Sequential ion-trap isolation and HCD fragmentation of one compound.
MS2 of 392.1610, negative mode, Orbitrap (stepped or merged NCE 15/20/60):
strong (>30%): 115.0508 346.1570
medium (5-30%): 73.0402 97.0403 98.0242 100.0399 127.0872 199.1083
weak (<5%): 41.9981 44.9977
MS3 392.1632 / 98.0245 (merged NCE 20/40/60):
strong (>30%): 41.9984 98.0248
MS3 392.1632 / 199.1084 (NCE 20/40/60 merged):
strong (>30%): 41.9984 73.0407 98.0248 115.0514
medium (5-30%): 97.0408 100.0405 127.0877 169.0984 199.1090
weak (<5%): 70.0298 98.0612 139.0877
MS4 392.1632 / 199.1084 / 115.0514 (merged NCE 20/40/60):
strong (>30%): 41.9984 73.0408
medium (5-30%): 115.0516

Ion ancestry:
C19H23FN3O5-, minus C15H19FN2O3 gives C4H4NO2-
C19H23FN3O5-, minus C10H8FNO2 gives C9H15N2O3-, minus C5H8O gives C4H7N2O2-
- Which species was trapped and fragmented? [M+HCOO]-
- What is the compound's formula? C18H22FN3O3
- Translate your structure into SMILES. CC(=O)NC(Cc1c[nH]c2cc(F)ccc12)C(=O)N1CCC(CO)C1
